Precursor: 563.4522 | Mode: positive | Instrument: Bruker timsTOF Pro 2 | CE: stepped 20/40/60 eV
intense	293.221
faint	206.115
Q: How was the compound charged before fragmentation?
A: [2M+Na]+
Q: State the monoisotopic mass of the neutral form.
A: 270.2307
Q: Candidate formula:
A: C15H30N2O2
Q: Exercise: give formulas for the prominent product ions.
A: 293.221 C15H30N2NaO2+, 206.115 C10H17NNaO2+
Q: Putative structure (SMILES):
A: CCN(C(=O)NCCCC1CCCCC1O)C(C)C
